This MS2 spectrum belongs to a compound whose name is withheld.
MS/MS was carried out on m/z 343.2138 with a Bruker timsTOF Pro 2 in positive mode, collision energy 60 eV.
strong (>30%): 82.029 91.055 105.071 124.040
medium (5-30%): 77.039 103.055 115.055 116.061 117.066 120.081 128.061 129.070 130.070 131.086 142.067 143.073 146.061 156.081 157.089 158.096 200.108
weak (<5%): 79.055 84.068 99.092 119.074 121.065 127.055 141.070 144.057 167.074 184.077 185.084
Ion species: [M+H]+
State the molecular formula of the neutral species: C19H26N4O2
Elucidated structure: Cc1noc(C)c1C(=O)NCc1cccc(CN2CCN(C)CC2)c1
